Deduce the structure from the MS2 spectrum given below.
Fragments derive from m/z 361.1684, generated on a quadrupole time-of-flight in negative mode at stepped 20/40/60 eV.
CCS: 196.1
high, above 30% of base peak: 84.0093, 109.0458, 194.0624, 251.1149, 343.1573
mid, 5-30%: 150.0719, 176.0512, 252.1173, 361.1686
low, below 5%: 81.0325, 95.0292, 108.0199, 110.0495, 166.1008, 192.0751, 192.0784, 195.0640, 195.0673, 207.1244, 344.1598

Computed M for [M-H]-: 361.1684 + 1.0073 = 362.1757
Candidates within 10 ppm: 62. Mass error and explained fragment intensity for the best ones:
C18H23FN4O3 +0.7 ppm, 99%
C12H24FN8O2P +3.6 ppm, 98%
C11H20F2N10O2 +5.0 ppm, 95%
Fragment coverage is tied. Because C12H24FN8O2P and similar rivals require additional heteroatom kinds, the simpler C18H23FN4O3 is chosen (+0.7 ppm; RDBE 9).
Reading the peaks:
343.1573 C18H20FN4O2-, loss of water (H2O)
251.1149 C11H15N4O3-, loss of C7H7F
194.0624 C10H9FNO2-, loss of C8H13N3O
176.0512 C10H7FNO-, loss of C8H15N3O2
150.0719 C9H9FN-, loss of C9H13N3O3
109.0458 C7H6F-, loss of C11H16N4O3
108.0199 C4H2N3O-, loss of C14H20FNO2
84.0093 C3H2NO2-, loss of C15H20FN3O
Cleaved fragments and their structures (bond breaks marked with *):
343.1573 *C(CNC(=O)Nc1cnn(CC2CCCO2)c1)Cc1cccc(F)c1
251.1149 *C(O)CNC(=O)Nc1cnn(CC2CCCO2)c1
194.0624 *C(=O)NCC(O)Cc1cccc(F)c1
176.0512 *C(=O)NCC(*)Cc1cccc(F)c1
Assigned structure C(C1CCCO1)n1cc(NC(=O)NCC(O)Cc2cccc(F)c2)cn1; molecular formula C18H23FN4O3.
